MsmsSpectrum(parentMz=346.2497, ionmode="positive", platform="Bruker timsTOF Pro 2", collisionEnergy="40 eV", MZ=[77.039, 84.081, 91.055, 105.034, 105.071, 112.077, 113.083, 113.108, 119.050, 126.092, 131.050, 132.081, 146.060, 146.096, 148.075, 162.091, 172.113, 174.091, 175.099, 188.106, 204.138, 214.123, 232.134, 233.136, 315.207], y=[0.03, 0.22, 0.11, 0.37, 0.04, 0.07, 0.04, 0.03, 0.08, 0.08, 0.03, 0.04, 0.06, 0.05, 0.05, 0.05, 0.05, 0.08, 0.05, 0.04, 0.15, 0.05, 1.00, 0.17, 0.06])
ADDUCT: [M+H]+
NEUTRAL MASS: 345.2416
PRECURSOR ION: C20H32N3O2+
FRAGMENTS: 232.134 C14H18NO2+, 105.034 C7H5O+, 84.081 C5H10N+
FORMULA: C20H31N3O2
RDBE: 7
GROUPS: amide; secondary amine; tertiary amine; benzene ring; piperidine; morpholine
NAME: 1-{4-[(2,6-dimethylmorpholin-4-yl)methyl]benzoyl}-N-methylpiperidin-3-amine
SMILES: C1(NC)CCCN(C(=O)c2ccc(CN3CC(C)OC(C)C3)cc2)C1
